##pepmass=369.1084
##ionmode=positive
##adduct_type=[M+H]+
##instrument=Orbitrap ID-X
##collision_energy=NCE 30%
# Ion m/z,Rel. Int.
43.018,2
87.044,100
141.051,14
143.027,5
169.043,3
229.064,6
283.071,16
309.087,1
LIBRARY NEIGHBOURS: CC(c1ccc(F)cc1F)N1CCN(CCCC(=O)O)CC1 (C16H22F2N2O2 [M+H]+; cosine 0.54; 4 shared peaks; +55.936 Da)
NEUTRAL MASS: 368.1006
FORMULA: C17H18F2N2O3S
RDBE: 9
GROUPS: amide, benzene ring, thiazole, aryl fluoride
SMILES: CC(c1cc(F)ccc1F)N(C)C(=O)c1cnc(C2(C)OCCO2)s1
